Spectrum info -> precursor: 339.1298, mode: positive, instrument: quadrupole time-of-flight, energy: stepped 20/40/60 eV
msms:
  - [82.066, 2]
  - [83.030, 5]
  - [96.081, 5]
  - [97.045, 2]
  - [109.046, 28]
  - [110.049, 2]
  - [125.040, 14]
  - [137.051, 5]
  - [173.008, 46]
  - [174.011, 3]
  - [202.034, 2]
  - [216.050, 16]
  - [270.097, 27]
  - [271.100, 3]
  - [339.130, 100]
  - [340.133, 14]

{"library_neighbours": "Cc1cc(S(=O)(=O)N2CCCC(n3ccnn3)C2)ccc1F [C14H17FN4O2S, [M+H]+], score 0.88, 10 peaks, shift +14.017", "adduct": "[M+H]+", "formula": "C15H19FN4O2S", "smiles": "Cc1ccc(S(=O)(=O)N2CCCC(Cn3cncn3)C2)c(F)c1"}
